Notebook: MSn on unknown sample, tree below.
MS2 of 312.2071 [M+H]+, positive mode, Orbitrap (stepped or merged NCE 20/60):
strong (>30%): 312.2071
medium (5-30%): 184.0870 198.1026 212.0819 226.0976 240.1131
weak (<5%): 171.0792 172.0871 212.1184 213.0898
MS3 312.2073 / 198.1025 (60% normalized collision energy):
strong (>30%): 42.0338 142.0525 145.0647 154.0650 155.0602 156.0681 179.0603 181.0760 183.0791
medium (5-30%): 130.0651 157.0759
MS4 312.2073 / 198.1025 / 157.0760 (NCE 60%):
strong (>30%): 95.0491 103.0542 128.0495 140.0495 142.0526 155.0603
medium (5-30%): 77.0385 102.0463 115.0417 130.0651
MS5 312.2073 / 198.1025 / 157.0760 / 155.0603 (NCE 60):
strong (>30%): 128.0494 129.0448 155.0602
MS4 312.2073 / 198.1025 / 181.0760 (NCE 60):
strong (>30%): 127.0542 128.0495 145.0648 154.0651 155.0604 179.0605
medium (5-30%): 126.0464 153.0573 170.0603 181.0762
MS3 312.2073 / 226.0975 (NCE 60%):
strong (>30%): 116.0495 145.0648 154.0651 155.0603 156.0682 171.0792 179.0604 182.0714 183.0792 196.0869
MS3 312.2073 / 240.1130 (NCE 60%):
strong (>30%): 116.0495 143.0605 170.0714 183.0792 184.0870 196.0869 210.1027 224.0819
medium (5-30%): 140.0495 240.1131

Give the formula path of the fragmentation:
C19H26N3O+, minus C7H14O gives C12H12N3+, minus C2H3N gives C10H9N2+, minus H2 gives C10H7N2+
C19H26N3O+, minus C7H14O gives C12H12N3+, minus H3N gives C12H9N2+
C19H26N3O+, minus C6H14 gives C13H12N3O+
C19H26N3O+, minus C5H12 gives C14H14N3O+
formula: C19H25N3O
class: 3-pyridinecarbonitriles
name: 2-amino-5-butyl-4-(furan-2-yl)-6-pentylpyridine-3-carbonitrile
smiles: C(CCCC)c1nc(N)c(C#N)c(-c2ccco2)c1CCCC
